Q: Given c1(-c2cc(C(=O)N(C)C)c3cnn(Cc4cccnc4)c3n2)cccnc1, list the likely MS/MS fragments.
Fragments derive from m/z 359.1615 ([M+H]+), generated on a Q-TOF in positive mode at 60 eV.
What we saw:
(80.051 10%) <C5H6N+>, (92.050 100%) <C6H6N+>, (104.050 8%), (128.051 12%), (155.062 43%), (167.061 14%), (168.068 27%), (180.056 9%) <C11H6N3+>, (181.064 20%), (182.072 65%), (195.068 9%) <C11H7N4+>, (208.074 10%), (209.083 54%) <C12H9N4+>, (210.067 24%), (232.088 12%), (237.078 51%) <C13H9N4O+>, (256.087 8%), (258.088 8%), (259.098 14%), (286.109 19%) <C17H12N5+>
CCS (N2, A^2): 191.5
